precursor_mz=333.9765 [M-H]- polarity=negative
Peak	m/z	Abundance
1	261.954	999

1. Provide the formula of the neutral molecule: C11H14BrNO4S
2. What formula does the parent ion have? C11H13BrNO4S-
3. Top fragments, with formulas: 261.954 C8H9BrNO2S-
4. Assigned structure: CCN(CCC(=O)O)S(=O)(=O)c1cccc(Br)c1
5. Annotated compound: 3-(N-ethyl-3-bromobenzenesulfonamido)propanoic acid
6. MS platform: Bruker timsTOF Pro 2
7. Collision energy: 20 eV
8. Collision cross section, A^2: 165.1
